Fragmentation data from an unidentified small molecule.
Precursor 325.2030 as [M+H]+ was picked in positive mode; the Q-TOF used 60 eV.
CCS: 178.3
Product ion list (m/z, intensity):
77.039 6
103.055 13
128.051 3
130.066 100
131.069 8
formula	C19H24N4O
smiles	CCn1cc(C2OCCCC2NCc2cccc3cc[nH]c23)cn1
